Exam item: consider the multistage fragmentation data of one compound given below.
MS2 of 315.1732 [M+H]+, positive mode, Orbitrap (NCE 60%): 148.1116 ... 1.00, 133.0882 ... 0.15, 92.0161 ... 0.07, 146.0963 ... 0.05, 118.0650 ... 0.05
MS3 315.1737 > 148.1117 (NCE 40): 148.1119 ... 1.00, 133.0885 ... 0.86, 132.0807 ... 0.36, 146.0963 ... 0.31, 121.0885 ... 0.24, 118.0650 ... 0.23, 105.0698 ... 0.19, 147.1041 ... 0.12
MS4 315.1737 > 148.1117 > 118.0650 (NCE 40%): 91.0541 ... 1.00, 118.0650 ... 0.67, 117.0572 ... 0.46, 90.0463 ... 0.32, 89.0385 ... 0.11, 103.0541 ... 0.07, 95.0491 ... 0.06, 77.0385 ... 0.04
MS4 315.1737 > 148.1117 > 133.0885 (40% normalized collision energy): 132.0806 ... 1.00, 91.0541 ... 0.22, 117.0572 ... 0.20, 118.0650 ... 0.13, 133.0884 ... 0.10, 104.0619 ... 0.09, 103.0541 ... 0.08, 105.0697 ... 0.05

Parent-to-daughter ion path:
C15H27N2O3S+ -(C5H13NO3S)-> C10H14N+ -(C2H6)-> C8H8N+
C15H27N2O3S+ -(C5H13NO3S)-> C10H14N+ -(CH3)-> C9H11N+
{"formula": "C15H26N2O3S", "smiles": "CC(NCCC(C)(C)O)c1ccc(S(=O)(=O)N(C)C)cc1", "name": "4-{1-[(3-hydroxy-3-methylbutyl)amino]ethyl}-N,N-dimethylbenzene-1-sulfonamide"}
